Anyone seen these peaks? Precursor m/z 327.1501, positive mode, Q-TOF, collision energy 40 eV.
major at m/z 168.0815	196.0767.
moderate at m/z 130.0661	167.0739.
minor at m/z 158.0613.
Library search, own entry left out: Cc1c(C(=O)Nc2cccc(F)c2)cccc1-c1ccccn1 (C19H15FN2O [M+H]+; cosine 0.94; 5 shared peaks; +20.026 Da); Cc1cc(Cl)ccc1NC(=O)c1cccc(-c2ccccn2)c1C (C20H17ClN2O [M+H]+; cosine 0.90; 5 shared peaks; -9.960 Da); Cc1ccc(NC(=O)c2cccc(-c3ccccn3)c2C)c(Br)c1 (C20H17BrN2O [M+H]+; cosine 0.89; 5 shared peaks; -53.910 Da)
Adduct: [M+H]+
Chemical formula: C22H18N2O
Fragment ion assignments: 196.0767 C13H10NO+, 168.0815 C12H10N+, 167.0739 C12H9N+
Functional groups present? amide; benzene ring; pyridine; alkyne
Top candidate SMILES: c1ccnc(-c2cccc(C(=O)N(C)c3cccc(C#C)c3)c2C)c1
